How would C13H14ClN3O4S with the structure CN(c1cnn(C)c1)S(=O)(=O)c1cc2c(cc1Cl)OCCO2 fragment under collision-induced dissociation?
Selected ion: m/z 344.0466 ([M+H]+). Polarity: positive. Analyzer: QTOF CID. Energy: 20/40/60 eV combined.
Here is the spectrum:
High, above 30% of base peak: 110.0718 344.0476. Mid, 5-30%: 69.0457 83.0612 96.0562. Low, below 5%: 84.0686 93.0452 140.9745 169.0060.
